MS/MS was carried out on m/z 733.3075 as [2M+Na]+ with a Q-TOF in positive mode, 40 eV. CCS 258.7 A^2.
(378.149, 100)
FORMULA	C21H22FNO3
